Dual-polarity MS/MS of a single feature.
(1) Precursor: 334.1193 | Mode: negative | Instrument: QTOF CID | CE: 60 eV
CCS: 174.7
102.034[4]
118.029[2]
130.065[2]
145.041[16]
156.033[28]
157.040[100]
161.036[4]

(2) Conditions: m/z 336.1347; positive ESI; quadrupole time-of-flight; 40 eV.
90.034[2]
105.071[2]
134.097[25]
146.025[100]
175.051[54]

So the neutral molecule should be 335.1266 from 334.1193 as [M-H]-; 335.1274 from 336.1347 as [M+H]+.
Formula: C19H17N3O3
Fragments: from the [M-H]- precursor, 161.036 C8H5N2O2-, 157.040 C9H5N2O-, 156.033 C9H4N2O-, 145.041 C8H5N2O-, 102.034 C7H4N-
Smiles: O=C(Cn1c(=O)[nH]c2ccccc2c1=O)N1CCc2ccccc2C1
